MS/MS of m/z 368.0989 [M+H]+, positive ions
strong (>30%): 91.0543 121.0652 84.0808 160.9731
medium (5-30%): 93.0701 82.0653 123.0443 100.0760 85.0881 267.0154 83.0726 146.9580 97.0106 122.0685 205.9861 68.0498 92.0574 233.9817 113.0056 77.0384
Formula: C17H21NO4S2
Groups: methoxy; sulfonamide; benzene ring; piperidine; thiophene
Smiles: C1CC(OCc2ccccc2OC)CCN1S(=O)(=O)c1ccsc1
Instrument: Bruker timsTOF Pro 2
Collision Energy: 40 eV
Ccs: 179.1
